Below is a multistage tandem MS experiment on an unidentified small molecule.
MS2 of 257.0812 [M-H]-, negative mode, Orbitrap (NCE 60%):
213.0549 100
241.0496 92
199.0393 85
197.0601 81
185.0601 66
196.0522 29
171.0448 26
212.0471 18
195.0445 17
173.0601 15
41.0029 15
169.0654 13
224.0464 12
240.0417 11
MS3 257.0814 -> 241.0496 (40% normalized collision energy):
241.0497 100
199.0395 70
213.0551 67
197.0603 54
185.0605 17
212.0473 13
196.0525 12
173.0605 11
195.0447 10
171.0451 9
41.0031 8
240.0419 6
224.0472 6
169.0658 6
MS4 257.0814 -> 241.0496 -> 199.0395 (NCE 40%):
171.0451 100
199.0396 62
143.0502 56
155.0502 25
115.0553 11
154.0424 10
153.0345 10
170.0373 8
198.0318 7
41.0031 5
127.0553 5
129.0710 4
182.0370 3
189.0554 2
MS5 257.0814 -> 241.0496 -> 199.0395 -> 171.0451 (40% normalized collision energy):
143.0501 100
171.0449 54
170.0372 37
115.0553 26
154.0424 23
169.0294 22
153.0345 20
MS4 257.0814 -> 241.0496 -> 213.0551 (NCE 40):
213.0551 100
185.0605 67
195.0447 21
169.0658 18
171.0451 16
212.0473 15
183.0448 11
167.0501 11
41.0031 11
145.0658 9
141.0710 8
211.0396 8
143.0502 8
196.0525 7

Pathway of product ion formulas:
C15H13O4- -(CH4)-> C14H9O4- -(C2H2O)-> C12H7O3- -(CO)-> C11H7O2-
C15H13O4- -(CH4)-> C14H9O4- -(CO)-> C13H9O3-
1. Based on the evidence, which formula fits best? C15H14O4
2. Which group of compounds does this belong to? Phenylpropanoids and polyketides > Stilbenes
3. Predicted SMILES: COc1cc(C=Cc2cc(O)cc(O)c2)ccc1O
4. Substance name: Isorhapontigenin
5. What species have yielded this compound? Picea glauca, Gnetum parvifolium and others
